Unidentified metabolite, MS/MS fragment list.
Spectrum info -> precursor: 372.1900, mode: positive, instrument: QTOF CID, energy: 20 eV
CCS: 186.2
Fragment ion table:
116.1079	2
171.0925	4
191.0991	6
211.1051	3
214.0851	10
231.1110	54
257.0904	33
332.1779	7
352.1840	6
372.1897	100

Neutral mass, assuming [M+H]+: 372.1900 - 1.0073 = 371.1827 Da.
Formula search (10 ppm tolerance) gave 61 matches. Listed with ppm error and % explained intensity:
C19H28F2NO2P +0.4 ppm, 92%
C18H24F3N3O2 +1.8 ppm, 95%
C14H26N7O3P -2.0 ppm, 90%
C16H21N9O2 +2.4 ppm, 90%
C12H26FN5O7 +3.0 ppm, 87%
Parsimony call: C18H24F3N3O2 (+1.8 ppm, RDBE 7) beats C19H28F2NO2P, which covers the fragments equally but needs more heteroatom kinds.
Here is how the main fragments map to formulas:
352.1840 C18H24F2N3O2+, loss of hydrogen fluoride (FH)
332.1779 C18H23FN3O2+, loss of F2H2
257.0904 C12H12F3N2O+, loss of C6H13NO
231.1110 C11H14F3N2+, loss of C7H11NO2
Substructure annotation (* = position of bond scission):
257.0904 *C(=O)NC1CCN(c2ccccc2C(F)(F)F)C1
231.1110 *NC1CCN(c2ccccc2C(F)(F)F)C1
We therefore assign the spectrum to O=C(NC1CCC(O)CC1)NC1CCN(c2ccccc2C(F)(F)F)C1, a compound of formula C18H24F3N3O2.
